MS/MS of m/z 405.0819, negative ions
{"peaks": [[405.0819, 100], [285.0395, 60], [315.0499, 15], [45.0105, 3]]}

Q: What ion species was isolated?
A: [M-H]-
Q: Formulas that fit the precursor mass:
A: C13H16F6N4O2S (-1.6 ppm), C19H18O10 (-2.0 ppm), C12H17F2N8O2PS (-2.2 ppm), C14H17F6N2O3P (+2.7 ppm), C15H14N6O8 (+4.6 ppm); 119 CHNOPSFCl formulas within 5 ppm
Q: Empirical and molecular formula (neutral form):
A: C19H18O10
Q: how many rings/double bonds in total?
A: 11
Q: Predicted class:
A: Organoheterocyclic compounds / Benzopyrans
Q: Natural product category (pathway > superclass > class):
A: Shikimates and Phenylpropanoids; Xanthones
Q: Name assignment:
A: Neolancerin
Q: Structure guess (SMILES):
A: O=c1c2cc(O)ccc2oc2cc(O)c(C3OC(CO)C(O)C(O)C3O)c(O)c12
Q: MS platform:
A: Orbitrap ID-X
Q: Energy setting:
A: NCE 20%
